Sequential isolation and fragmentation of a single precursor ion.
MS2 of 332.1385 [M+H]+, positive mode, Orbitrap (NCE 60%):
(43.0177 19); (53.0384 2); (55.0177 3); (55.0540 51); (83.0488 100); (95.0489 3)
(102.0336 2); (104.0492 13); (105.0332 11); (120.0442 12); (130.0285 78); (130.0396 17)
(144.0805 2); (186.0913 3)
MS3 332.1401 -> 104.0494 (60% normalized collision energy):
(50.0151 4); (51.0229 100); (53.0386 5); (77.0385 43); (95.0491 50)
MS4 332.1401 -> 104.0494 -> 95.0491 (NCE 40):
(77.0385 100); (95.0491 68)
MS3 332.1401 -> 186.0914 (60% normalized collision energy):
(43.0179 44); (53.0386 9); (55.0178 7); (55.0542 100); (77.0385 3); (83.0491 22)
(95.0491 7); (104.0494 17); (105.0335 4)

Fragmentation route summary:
C20H18N3O2+ -(C13H12N2O2)-> C7H6N+
C20H18N3O2+ -(C8H6N2O)-> C12H12NO+
Formula	C20H17N3O2
Smiles	Cc1oc(-c2ccccc2)nc1CCNC(=O)c1cccc(C#N)c1
